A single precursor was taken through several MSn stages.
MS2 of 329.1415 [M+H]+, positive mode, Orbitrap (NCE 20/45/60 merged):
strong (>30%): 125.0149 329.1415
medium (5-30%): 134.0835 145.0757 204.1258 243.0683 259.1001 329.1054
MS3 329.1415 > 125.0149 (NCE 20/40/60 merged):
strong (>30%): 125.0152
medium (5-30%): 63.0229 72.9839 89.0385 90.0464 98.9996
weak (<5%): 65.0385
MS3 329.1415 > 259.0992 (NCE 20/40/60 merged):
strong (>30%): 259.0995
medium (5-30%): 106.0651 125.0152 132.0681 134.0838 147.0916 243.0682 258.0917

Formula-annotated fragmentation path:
C19H22ClN2O+ -(C4H6O)-> C15H16ClN2+
- Neutral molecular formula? C19H21ClN2O
- Compound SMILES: CC1CCN(c2cc(N)cc(C(=O)c3ccc(Cl)cc3)c2)CC1
